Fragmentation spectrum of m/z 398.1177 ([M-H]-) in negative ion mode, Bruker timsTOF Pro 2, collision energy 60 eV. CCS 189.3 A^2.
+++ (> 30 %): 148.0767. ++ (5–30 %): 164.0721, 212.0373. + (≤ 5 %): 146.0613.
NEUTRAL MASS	399.1253
CANDIDATE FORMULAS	C20H21N3O4S (-0.8 ppm), C18H20F3N3O2S (+5.4 ppm), C18H18ClN7O2 (+9.8 ppm); 147 CHNOPSFCl formulas within 10 ppm
FORMULA	C20H21N3O4S
FRAGMENTS	212.0373 C9H10NO3S-; 148.0767 C9H10NO-
RDBE	12
SMILES	O=S(=O)(Nc1ccc2[nH]c(CC)cc(=O)c2c1)c1cccc(C(=O)N(C)C)c1
